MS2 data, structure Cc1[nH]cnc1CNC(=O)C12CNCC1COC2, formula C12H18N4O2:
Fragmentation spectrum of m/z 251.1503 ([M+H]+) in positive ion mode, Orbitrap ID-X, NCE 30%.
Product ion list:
HIGH (30-100%): 95.0603, 157.0970 | MID (5-30%): 83.0603, 140.0706, 158.0810, 251.1502 | LOW (0-5%): 44.0495, 111.0439
